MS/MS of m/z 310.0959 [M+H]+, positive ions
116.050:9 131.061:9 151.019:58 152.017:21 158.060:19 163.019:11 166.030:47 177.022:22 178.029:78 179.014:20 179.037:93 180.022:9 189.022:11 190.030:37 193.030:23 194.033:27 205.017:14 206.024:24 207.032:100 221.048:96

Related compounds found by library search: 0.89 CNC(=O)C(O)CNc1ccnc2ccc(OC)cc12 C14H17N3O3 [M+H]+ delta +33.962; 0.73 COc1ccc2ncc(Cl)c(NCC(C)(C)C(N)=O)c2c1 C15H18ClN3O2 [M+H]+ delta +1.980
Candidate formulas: C15H11F4N3 (-0.9 ppm), C14H16ClN3O3 (+2.0 ppm), C13H16N3O4P (+2.5 ppm), C11H20Cl2F3NO (+3.9 ppm), C14H16ClF4N (-6.8 ppm); 51 CHNOPSFCl formulas within 10 ppm
Which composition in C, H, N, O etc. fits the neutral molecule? C14H16ClN3O3
Peak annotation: 221.048 C11H10ClN2O+; 207.032 C10H8ClN2O+; 205.017 C10H6ClN2O+; 189.022 C10H6ClN2+; 179.037 C9H8ClN2+; 177.022 C9H6ClN2+; 166.030 C11H4NO+; 158.060 C10H8NO+
Proposed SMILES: c1c(OC)ccc2ncc(Cl)c(NCC(O)C(=O)NC)c12
Molecule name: 3-[(3-chloro-6-methoxyquinolin-4-yl)amino]-2-hydroxy-N-methylpropanamide
Instrument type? Bruker timsTOF Pro 2
CE: 60 eV
CCS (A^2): 168.0
